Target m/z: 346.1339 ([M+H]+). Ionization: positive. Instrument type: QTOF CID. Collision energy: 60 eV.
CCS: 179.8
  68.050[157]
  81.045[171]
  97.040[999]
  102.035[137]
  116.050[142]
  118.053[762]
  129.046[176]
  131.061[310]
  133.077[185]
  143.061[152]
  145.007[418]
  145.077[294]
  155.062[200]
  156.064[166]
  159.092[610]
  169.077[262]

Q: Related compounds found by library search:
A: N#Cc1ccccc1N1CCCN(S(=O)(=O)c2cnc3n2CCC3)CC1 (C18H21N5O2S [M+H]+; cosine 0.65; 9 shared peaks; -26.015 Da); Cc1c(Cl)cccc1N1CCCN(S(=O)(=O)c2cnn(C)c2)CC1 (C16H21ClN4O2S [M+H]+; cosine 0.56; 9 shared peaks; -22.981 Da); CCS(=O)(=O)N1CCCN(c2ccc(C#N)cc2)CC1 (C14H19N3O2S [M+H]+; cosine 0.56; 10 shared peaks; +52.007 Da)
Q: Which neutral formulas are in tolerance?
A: C14H13F2N9 (+1.2 ppm), C16H19N5O2S (+2.0 ppm), C15H24Cl2F3N (+8.2 ppm); 67 CHNOPSFCl formulas within 10 ppm
Q: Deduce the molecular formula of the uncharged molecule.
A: C16H19N5O2S
Q: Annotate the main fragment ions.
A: 169.077 C11H9N2+, 159.092 C10H11N2+, 155.062 C10H7N2+, 145.077 C9H9N2+, 145.007 C4H5N2O2S+, 133.077 C8H9N2+, 131.061 C8H7N2+, 118.053 C7H6N2+
Q: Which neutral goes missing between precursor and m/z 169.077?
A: C5H11N3O2S
Q: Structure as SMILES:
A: N(C)(c1cccc(C#N)c1)C1CCN(S(=O)(=O)c2ccnn2C)C1
